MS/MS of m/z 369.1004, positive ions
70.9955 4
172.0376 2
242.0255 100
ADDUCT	[M+H]+
FORMULA	C16H15F3N4OS
SMILES	c1(CN(C)Cc2noc(C)n2)csc(-c2ccc(C(F)(F)F)cc2)n1
INSTRUMENT	Bruker timsTOF Pro 2
COLLISION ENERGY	40 eV
